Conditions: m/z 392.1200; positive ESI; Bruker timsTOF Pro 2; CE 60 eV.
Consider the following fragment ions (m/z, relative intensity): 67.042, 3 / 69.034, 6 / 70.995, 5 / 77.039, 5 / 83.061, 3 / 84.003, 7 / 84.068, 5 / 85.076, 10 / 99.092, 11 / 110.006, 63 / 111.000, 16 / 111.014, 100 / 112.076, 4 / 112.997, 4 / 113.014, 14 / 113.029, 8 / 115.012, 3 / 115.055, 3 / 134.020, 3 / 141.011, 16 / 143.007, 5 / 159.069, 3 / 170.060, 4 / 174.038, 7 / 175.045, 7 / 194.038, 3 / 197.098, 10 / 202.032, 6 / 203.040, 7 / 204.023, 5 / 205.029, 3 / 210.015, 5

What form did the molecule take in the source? [M+H]+
Deduce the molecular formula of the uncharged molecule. C19H22ClN3O2S
Exercise: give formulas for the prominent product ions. 141.011 C7H6ClO+, 111.014 C5H5NS+, 111.000 C6H4Cl+, 110.006 C5H4NS+, 99.092 C5H11N2+
In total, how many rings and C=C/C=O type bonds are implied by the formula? 10
Elucidated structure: c1cc(Cl)ccc1OCc1nc(CN2CCN(C(=O)C3CC3)CC2)cs1
